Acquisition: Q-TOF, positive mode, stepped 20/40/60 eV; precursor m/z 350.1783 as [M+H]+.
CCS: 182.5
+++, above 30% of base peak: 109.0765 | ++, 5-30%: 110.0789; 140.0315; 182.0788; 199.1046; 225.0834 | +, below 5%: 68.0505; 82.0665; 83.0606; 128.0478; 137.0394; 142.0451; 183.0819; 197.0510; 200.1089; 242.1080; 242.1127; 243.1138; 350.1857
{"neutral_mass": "349.1714", "precursor_ion": "C17H22F2N5O+", "fragments": "199.1046 C10H13F2N2+, 182.0788 C10H10F2N+, 109.0765 C6H9N2+", "formula": "C17H21F2N5O", "rdbe": "9", "groups": "aniline nitrogen; urea; benzene ring; pyrrolidine; pyrazole; aryl fluoride", "smiles": "n1(C)cc(C(C)NC(=O)NC2CCN(c3ccc(F)cc3F)C2)cn1"}
